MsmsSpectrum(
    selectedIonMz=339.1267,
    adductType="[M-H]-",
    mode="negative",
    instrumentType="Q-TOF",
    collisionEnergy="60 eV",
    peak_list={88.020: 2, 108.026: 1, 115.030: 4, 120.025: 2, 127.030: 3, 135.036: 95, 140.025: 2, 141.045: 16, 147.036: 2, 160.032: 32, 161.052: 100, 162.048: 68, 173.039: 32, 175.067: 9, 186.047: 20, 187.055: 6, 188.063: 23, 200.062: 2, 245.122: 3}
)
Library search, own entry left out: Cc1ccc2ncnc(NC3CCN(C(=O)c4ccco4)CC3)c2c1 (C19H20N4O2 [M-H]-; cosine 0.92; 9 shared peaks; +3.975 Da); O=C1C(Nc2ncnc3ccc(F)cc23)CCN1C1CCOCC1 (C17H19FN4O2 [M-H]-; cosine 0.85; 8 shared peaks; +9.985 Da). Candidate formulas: C18H17FN4O2 (+1.2 ppm), C7H20ClF3N8O2 (-3.0 ppm), C14H25FO6S (-4.7 ppm), C18H20N4OS (-5.3 ppm); 59 CHNOPSFCl formulas within 10 ppm. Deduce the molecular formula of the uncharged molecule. C18H17FN4O2. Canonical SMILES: c1(C(=O)N2CCC(Nc3ncnc4ccc(F)cc34)CC2)ccco1.
